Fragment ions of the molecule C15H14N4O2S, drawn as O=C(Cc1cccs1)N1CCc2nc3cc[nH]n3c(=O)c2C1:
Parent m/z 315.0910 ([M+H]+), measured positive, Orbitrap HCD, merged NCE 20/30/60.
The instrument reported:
(174.066, 100) [C9H8N3O+],(315.091, 48) [C15H15N4O2S+],(146.071, 23) [C8H8N3+],(97.010, 18) [C5H5S+],(162.066, 17) [C8H8N3O+],(191.092, 15) [C9H11N4O+],(80.049, 11) [C5H6N+],(119.060, 6),(142.032, 6) [C6H8NOS+],(165.066, 5),(118.065, 5),(120.055, 5) [C6H6N3+],(81.057, 4) [C5H7N+],(91.054, 4),(147.055, 3) [C8H7N2O+],(67.029, 3)
